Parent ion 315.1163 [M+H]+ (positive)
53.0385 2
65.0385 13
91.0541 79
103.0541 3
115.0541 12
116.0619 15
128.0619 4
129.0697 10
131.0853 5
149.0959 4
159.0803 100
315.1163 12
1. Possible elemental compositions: C17H18N2O2S (+0.4 ppm), C12H21F2O5P (-1.4 ppm), C12H21F3N2S2 (-2.6 ppm), C12H18F4N2OS (+4.5 ppm), C8H19ClN6O5 (-4.8 ppm); 26 CHNOPSFCl formulas within 5 ppm
2. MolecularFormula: C17H18N2O2S
3. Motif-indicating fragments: 91.0541 = benzyl/tropylium
4. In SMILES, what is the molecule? C(=O)(Nc1nc(C)c(C(C)=O)s1)c1ccc2c(c1)CCCC2
5. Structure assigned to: N-(5-acetyl-4-methyl-1,3-thiazol-2-yl)-5,6,7,8-tetrahydronaphthalene-2-carboxamide
6. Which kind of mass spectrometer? Orbitrap ID-X, MSn scans merged into one pseudo-MS2
7. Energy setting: NCE 20/30/40/60 merged
